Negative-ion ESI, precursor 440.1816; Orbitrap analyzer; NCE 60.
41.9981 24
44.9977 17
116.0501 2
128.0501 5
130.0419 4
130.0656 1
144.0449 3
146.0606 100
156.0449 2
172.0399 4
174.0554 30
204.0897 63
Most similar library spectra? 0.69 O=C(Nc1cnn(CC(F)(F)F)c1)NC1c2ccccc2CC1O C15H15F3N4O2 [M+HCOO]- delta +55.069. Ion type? [M+HCOO]-. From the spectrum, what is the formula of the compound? C22H25N3O4. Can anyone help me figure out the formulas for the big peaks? 204.0897 C11H12N2O2-; 174.0554 C10H8NO2-; 146.0606 C9H8NO-; 128.0501 C9H6N-; 41.9981 CNO-. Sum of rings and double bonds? 12. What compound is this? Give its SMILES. COc1ccc(C(=O)N2CCCC2)cc1NC(=O)NC1c2ccccc2CC1O.
